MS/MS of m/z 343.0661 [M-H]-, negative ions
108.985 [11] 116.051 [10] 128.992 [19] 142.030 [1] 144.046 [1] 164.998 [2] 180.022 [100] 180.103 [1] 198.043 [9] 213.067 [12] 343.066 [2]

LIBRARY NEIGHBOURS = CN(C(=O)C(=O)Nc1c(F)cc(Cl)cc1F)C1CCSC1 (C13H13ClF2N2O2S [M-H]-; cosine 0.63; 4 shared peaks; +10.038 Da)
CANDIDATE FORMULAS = C13H17ClF4N2S (-1.0 ppm), C18H14ClFN2O2 (+1.7 ppm), C8H17F5N4OS2 (-8.8 ppm); 110 CHNOPSFCl formulas within 10 ppm
FORMULA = C18H14ClFN2O2
FRAGMENTS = 213.067 C12H9N2O2-; 180.022 C9H7ClNO-; 128.992 C6H3ClF-; 116.051 C8H6N-; 108.985 C6H2Cl-
RDBE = 12
GROUPS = amide; benzene ring; aryl fluoride; aryl chloride; alkyne
NAME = 2-[1-(4-chloro-2-fluorophenyl)-N-methylformamido]-N-(3-ethynylphenyl)acetamide
SMILES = C#Cc1cccc(NC(=O)CN(C)C(=O)c2ccc(Cl)cc2F)c1
INSTRUMENT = Bruker timsTOF Pro 2
COLLISION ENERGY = stepped 20/40/60 eV
CCS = 182.5
